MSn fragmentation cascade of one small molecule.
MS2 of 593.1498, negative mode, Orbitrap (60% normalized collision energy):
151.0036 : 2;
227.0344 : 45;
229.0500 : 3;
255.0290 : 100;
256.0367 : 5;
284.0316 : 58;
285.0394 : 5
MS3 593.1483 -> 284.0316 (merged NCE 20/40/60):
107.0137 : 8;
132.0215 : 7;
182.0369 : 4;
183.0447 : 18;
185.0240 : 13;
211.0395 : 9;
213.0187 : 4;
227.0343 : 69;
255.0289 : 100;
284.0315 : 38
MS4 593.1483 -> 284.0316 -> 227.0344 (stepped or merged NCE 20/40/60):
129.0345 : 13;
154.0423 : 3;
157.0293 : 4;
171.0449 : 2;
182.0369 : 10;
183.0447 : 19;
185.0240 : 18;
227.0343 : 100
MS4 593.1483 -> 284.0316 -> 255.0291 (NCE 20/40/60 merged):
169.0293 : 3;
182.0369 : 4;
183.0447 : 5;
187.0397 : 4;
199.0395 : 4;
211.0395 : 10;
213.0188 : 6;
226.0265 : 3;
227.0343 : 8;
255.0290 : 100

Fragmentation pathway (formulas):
C27H29O15- -(C12H21O9)-> C15H8O6- -(CHO)-> C14H7O5-
Adduct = [M-H]-
Formula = C27H30O15
Class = Flavonoid glycosides
Smiles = CC1OC(OC2C(Oc3c(-c4ccc(O)cc4)oc4cc(O)cc(O)c4c3=O)OC(CO)C(O)C2O)C(O)C(O)C1O
Name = kaempferol 3-neohesperidoside
